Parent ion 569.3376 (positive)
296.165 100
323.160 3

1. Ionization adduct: [2M+Na]+
2. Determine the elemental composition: C17H23NO2
3. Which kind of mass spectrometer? Bruker timsTOF Pro 2
4. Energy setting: 60 eV
5. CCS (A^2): 241.4
